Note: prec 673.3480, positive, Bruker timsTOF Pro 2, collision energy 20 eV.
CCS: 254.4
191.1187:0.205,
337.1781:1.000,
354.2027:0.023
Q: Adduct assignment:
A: [2M+H]+
Q: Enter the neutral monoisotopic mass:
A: 336.1699
Q: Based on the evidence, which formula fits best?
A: C18H20N6O
Q: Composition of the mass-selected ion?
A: C36H41N12O2+
Q: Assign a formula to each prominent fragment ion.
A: 337.1781 C18H21N6O+, 191.1187 C11H15N2O+
Q: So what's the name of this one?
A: N,N-dimethyl-2-(4-{[(1-phenyl-1H-1,2,3,4-tetrazol-5-yl)methyl]amino}phenyl)acetamide
Q: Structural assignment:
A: CN(C)C(=O)Cc1ccc(NCc2nnnn2-c2ccccc2)cc1
